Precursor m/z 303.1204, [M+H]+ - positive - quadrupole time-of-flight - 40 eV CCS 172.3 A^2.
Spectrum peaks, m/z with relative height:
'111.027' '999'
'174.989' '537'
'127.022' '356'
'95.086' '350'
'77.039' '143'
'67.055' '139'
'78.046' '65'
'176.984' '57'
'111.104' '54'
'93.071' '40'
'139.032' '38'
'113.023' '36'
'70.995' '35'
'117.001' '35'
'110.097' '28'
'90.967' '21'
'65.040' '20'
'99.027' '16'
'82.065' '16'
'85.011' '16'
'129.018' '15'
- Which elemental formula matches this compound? C13H22N2O2S2
- Please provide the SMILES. S(=O)(=O)(NCC1(N)CCCCC1)c1cc(C)sc1C
- Which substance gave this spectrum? N-[(1-aminocyclohexyl)methyl]-2,5-dimethylthiophene-3-sulfonamide
